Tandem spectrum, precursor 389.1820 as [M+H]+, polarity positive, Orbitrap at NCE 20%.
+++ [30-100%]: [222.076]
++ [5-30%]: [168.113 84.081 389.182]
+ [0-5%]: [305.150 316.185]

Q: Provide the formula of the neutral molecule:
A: C19H24N4O5
Q: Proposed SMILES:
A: Cc1noc(C2CCCCN2C(=O)CCN2C(=O)C3C4CCC(O4)C3C2=O)n1
